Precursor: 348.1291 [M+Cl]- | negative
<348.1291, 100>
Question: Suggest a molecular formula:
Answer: C15H21F2N3O2
Question: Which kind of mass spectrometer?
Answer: Orbitrap ID-X
Question: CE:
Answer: NCE 15/20/60 merged
